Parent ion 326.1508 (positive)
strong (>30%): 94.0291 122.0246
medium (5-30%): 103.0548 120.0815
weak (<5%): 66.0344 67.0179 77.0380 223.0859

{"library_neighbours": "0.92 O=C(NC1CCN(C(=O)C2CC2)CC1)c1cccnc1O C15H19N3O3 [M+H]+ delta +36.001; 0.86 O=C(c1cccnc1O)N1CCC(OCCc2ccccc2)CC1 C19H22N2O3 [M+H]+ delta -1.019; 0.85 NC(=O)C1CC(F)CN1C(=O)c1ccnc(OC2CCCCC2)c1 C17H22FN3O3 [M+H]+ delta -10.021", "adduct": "[M+H]+", "formula": "C18H19N3O3", "smiles": "O=C(NC(Cc1ccccc1)C(=O)NC1CC1)c1cccnc1O", "name": "N-cyclopropyl-2-[(2-hydroxypyridin-3-yl)formamido]-3-phenylpropanamide", "instrument": "Bruker timsTOF Pro 2", "collision_energy": "60 eV", "ccs": "175.3"}
